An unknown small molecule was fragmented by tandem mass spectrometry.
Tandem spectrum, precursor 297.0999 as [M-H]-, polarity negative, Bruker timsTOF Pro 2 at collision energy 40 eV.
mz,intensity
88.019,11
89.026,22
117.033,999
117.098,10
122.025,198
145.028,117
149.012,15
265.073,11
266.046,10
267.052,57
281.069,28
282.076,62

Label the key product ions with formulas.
282.076 C14H10N4O3-, 267.052 C13H7N4O3-, 117.033 C8H5O-
Can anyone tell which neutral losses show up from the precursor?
CH3 (a methyl radical) to 282.076
Anyone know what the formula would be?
C15H14N4O3
Groups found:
amide; methoxy; benzene ring
Known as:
N-(2,4-dimethoxyphenyl)-1H-1,2,3-benzotriazole-5-carboxamide
Enter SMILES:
COc1ccc(NC(=O)c2ccc3[nH]nnc3c2)c(OC)c1
